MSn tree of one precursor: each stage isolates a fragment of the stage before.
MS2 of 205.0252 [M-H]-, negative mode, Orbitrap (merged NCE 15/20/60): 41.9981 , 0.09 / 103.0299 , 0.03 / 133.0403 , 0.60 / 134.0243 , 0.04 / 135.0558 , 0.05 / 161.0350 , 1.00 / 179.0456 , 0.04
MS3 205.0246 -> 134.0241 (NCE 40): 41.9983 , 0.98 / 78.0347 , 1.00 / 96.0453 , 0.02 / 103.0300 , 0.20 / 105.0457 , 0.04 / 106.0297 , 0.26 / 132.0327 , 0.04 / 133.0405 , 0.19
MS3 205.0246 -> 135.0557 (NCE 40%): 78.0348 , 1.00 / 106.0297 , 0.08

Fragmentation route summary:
C9H5N2O4- -(C2HNO2)-> C7H4NO2-
Predicted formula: C9H6N2O4. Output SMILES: O=C(O)CN1C(=O)c2ccncc2C1=O.
